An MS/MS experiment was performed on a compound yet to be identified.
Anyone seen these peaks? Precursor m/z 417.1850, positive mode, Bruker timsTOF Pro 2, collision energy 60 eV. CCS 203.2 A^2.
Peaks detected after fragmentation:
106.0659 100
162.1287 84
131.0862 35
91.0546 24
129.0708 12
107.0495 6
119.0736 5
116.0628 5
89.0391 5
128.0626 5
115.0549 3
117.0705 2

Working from [M+H]+: M = 417.1850 - 1.0073 = 416.1777 Da.
Formula: C22H28N2O4S, +1.8 ppm, RDBE 10 (one of 136 candidates at 10 ppm).
MS2 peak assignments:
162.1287 C11H16N+, loss of C11H13NO4S
131.0862 C10H11+, loss of C12H18N2O4S
129.0708 C10H9+, loss of C12H20N2O4S
128.0626 C10H8+, loss of C12H21N2O4S
119.0736 C8H9N+, loss of C14H20NO4S
116.0628 C9H8+, loss of C13H21N2O4S
106.0659 C7H8N+, loss of C15H21NO4S
91.0546 C7H7+, loss of C15H22N2O4S; benzyl/tropylium
89.0391 C7H5+, loss of C15H24N2O4S
Product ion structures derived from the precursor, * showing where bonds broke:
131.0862 *C1(*)CCc2ccccc2C1
129.0708 *C1(*)CCc2ccccc2C1
128.0626 *C1(*)CCc2ccccc2C1
116.0628 *CCc1ccccc1C*
Structure: C(NS(=O)(=O)c1ccc(CNC(=O)C2(O)CCc3ccccc3C2)cc1)C(C)C (C22H28N2O4S).
